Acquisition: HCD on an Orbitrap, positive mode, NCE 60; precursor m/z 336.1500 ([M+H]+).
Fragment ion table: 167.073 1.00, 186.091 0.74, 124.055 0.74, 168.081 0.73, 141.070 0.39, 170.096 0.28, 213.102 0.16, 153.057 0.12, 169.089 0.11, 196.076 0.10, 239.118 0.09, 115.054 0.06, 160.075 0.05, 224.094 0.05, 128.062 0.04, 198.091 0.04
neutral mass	335.1434
precursor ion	C20H19FN3O+
fragments	213.102 C13H13N2O+, 170.096 C12H12N+, 168.081 C12H10N+, 167.073 C12H9N+, 124.055 C7H7FN+
formula	C20H18FN3O
groups	amide; benzene ring; pyridine; aryl fluoride
smiles	Cc1cccc(-c2cncc(C(=O)NC(C)c3ncccc3F)c2)c1
